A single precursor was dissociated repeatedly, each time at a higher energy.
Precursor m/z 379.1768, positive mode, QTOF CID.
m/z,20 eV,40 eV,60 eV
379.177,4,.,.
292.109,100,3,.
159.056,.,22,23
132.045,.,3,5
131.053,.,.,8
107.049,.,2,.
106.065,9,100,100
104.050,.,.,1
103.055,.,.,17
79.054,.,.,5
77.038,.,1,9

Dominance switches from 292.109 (C17H14N3O2+) to 106.065 (C7H8N+) across the collision energy range.
1. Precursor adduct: [M+H]+
2. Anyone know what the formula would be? C21H22N4O3
3. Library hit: N-{4-[(morpholin-4-yl)methyl]phenyl}-2-(4-oxo-3,4-dihydrophthalazin-1-yl)acetamide
4. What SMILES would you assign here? O=C(Cc1n[nH]c(=O)c2ccccc12)Nc1ccc(CN2CCOCC2)cc1
